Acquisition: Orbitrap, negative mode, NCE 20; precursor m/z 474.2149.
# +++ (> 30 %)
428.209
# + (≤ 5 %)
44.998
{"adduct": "[M+HCOO]-", "neutral_mass": "429.2165", "formula": "C25H27N5O2", "groups": "amide; benzene ring; pyrrolidine", "smiles": "C1CCC2C(C1)CC(C(=O)Nc1cccc(-c3nncn3C)c1)N2C(=O)c1ccccc1"}
